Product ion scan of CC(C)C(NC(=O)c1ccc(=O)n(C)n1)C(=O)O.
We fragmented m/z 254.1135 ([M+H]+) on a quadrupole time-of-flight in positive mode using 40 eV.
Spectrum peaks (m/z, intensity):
small (0-5%): [66.034	84.045]
medium (5-30%): [70.029	70.066	72.082	80.013	82.030	94.030	112.064	137.036	139.051	154.064]
large (30-100%): [98.060	111.056	208.109]
